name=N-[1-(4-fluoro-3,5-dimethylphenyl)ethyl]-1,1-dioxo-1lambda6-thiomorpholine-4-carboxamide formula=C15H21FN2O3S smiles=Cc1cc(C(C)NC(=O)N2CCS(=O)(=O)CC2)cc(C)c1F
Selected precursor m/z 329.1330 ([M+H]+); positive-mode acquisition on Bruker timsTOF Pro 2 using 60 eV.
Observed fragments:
strong (>30%): 91.055 115.055 116.062 123.061 131.086 149.077 151.092
medium (5-30%): 103.055 105.070 109.045 125.076 128.063 129.070 134.053 135.061 136.044 136.069
weak (<5%): 77.038 127.055 133.046
CCS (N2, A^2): 179.9
